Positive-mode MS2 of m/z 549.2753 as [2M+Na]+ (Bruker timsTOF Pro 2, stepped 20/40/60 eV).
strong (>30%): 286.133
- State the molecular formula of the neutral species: C14H18FN3O
- What's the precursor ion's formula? C28H36F2N6NaO2+
- Assign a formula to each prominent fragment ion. 286.133 C14H18FN3NaO+
